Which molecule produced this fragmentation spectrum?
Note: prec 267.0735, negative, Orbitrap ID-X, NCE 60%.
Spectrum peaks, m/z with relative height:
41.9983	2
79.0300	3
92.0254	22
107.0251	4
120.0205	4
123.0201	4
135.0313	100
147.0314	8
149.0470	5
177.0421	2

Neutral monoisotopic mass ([M-H]-): 267.0735 + 1.0073 = 268.0808 Da
Got 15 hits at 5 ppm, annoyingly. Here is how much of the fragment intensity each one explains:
C10H12N4O5 0.0 ppm, 100%
C10H20O4S2 +1.8 ppm, 75%
C11H16N4S2 -3.2 ppm, 90%
C11H8N8O -5.0 ppm, 96%
m/z 177.0421 unexplained by C11H8N8O; explained by C10H12N4O5 as C7H5N4O2-.
C10H12N4O5 explains the most fragment signal, so it is taken as the formula (0.0 ppm, 7 rings plus double bonds).
MS2 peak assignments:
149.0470 C6H5N4O-, loss of C4H6O4
147.0314 C6H3N4O-, loss of C4H8O4
135.0313 C5H3N4O-, loss of an anhydropentose (C5H8O4)
120.0205 C5H2N3O-, loss of C5H9NO4
Portions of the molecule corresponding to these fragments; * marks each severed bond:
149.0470 *C(*)n1ncc2c(O)ncnc21
147.0314 *C(*)n1ncc2c(O)ncnc21
135.0313 *n1ncc2c(O)ncnc21
Q: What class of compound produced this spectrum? Nucleosides, nucleotides, and analogues / Pyrazolo3,4-dpyrimidine glycosides
Structure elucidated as OCC1OC(n2ncc3c(O)ncnc32)C(O)C1O; its formula is C10H12N4O5.
